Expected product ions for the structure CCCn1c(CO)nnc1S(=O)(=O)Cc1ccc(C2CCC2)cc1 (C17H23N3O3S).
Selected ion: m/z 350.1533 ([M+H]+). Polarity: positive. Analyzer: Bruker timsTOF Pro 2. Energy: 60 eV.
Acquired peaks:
mz[91.0547]=16 C7H7+
mz[104.0623]=10 C8H8+
mz[115.0546]=19 C9H7+
mz[117.0702]=100 C9H9+
mz[128.0620]=5 C10H8+
mz[129.0697]=4 C10H9+
mz[136.0879]=3
mz[145.1015]=4 C11H13+
mz[168.0814]=2
mz[170.0969]=4
mz[198.1035]=3
